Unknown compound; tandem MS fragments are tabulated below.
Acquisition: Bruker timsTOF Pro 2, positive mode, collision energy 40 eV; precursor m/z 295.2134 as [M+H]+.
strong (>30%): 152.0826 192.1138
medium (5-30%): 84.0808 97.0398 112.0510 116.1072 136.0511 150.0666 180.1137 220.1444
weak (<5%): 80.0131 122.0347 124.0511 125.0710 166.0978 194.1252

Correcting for [M+H]+, the parent compound comes out at 295.2134 - 1.0073 = 294.2061 Da.
With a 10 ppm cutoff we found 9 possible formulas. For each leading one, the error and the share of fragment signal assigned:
C8H26N10S -0.5 ppm, 88%
C15H26N4O2 +1.9 ppm, 99%
C13H31N2O3P -3.8 ppm, 92%
C14H31ClN2O2 -4.4 ppm, 86%
C10H27ClN8 +4.8 ppm, 92%
The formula C15H26N4O2 best accounts for the observed fragments, at +1.9 ppm and RDBE 5.
Main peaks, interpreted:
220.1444 C12H18N3O+, loss of C3H9NO
192.1138 C10H14N3O+, loss of C5H13NO
180.1137 C9H14N3O+, loss of C6H13NO
152.0826 C7H10N3O+, loss of C8H17NO
116.1072 C6H14NO+, loss of C9H13N3O
97.0398 C4H5N2O+, loss of C11H22N2O
84.0808 C5H10N+, loss of C10H17N3O2
Which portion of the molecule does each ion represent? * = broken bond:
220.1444 *C(C)CN(CC(*)C)c1ccc(OCC)nn1
97.0398 *Oc1ccc(*)nn1
Everything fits CCOc1ccc(N2CC(C)N(CCOC)C(C)C2)nn1, a C15H26N4O2 molecule.
